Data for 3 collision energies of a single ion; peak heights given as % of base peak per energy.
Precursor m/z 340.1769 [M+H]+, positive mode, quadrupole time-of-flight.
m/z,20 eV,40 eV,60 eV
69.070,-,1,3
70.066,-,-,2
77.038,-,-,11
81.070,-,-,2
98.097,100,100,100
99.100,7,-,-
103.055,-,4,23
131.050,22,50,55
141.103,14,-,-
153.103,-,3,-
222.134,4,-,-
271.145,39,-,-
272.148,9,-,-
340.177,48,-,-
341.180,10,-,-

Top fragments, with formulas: 271.145 C16H19N2O2+; 141.103 C7H13N2O+; 131.050 C9H7O+; 103.055 C8H7+; 98.097 C6H12N+; 77.038 C6H5+
Which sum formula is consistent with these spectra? C18H21N5O2
Enter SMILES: O=C(NCc1coc2ccccc12)N1CCC(Cn2cnnc2)CC1
